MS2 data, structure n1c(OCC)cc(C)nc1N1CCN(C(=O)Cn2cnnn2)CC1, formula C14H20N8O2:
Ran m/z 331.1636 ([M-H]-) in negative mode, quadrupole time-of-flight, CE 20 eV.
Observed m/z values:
mz	intensity
123.057	0.04
138.068	0.04
152.084	0.07
166.097	0.28
178.096	0.03
193.109	0.03
221.141	1.00
276.149	0.06
331.161	0.02
